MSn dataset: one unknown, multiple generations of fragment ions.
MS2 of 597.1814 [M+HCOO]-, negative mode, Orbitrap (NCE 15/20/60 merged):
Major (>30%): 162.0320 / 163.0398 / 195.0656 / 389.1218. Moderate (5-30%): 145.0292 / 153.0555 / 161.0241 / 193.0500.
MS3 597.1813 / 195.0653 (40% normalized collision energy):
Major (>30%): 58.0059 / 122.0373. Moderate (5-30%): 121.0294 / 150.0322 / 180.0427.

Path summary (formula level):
C27H33O15-, minus C17H22O11 gives C10H11O4-
1. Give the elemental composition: C26H32O13
2. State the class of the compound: Lignan glycosides
3. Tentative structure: C1OC(c2ccc(O)c(OC)c2)C2(O)COC(c3ccc(OC4OC(CO)C(O)C(O)C4O)c(OC)c3)C12O
4. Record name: Prinsepiol-4-O-Beta-D-Glucopyranoside
